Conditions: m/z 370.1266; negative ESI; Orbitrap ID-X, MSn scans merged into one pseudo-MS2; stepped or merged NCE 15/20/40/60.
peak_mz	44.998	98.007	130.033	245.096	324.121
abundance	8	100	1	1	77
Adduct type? [M+HCOO]-
Mass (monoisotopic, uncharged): 325.1283
What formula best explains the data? C15H23N3OS2
Which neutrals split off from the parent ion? CH2O2 (formic acid from the adduct) to 324.121
Anyone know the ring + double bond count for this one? 6
Proposed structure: C1SCCC1N1CCC(CNC(=O)Nc2cccs2)CC1
